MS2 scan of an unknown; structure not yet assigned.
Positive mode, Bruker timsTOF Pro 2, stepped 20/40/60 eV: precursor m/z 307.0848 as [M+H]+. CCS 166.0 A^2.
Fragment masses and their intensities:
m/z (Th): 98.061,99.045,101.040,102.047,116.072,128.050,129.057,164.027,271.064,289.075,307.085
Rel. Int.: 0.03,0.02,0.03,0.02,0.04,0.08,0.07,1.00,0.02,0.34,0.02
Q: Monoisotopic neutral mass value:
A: 306.0771
Q: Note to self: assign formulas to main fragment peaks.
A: 289.075 C15H14ClN2O2+, 164.027 C9H7ClN+, 129.057 C9H7N+, 128.050 C9H6N+, 116.072 C5H10NO2+
Q: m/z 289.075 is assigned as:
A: C15H14ClN2O2+
Q: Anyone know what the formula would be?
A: C15H15ClN2O3
Q: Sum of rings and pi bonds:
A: 9
Q: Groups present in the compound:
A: carboxylic acid, amide, benzene ring, indole, aryl chloride
Q: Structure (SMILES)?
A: O=C(Cc1c[nH]c2ccc(Cl)cc12)NCC1(C(=O)O)CC1
